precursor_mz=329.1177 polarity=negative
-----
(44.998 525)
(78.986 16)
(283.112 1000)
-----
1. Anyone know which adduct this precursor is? [M+HCOO]-
2. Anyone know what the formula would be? C13H20N2O3S
3. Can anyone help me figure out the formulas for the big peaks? 283.112 C13H19N2O3S-
4. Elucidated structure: Cc1[nH]ccc1C(=O)N1CCCC(S(C)(=O)=O)CC1
5. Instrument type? Orbitrap ID-X
6. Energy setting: NCE 20
